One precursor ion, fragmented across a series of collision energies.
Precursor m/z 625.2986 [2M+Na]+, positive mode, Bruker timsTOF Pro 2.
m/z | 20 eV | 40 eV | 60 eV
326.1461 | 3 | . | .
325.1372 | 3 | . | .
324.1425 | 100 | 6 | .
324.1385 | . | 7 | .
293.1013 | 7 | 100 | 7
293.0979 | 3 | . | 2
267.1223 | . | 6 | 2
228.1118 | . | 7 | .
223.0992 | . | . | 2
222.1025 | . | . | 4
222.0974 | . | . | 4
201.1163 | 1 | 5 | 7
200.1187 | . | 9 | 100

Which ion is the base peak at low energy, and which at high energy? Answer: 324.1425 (C15H19N5NaO2+) and 200.1187 (C12H14N3+), respectively.
Q: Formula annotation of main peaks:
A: 324.1425 C15H19N5NaO2+, 293.1013 C14H14N4NaO2+, 200.1187 C12H14N3+
Q: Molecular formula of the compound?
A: C15H19N5O2
Q: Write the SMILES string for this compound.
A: CNC(=O)NC(=O)CN(C)Cc1nc(C)c2ccccc2n1
